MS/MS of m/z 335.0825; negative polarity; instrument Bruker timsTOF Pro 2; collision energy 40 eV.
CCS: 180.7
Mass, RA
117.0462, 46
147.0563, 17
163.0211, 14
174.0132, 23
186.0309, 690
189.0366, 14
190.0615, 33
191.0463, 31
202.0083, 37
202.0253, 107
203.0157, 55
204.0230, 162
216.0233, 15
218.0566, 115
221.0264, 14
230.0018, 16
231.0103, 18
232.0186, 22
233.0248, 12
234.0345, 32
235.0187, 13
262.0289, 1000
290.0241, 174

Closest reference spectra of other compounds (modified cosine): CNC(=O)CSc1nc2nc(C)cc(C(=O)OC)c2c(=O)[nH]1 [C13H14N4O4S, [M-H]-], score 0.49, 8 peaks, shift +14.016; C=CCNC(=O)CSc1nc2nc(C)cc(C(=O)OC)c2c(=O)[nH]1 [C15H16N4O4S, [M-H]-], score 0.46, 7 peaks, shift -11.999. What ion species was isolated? [M-H]-. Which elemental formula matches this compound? C14H16N4O4S. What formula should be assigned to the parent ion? C14H15N4O4S-. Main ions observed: 290.0241 C12H8N3O4S-; 262.0289 C11H8N3O3S-; 186.0309 C9H4N3O2-. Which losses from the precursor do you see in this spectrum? C2H7N (dimethylamine or ethylamine) to 290.0241. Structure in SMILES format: COC(=O)c1cc(C)nc2nc(SCC(=O)N(C)C)[nH]c(=O)c12.
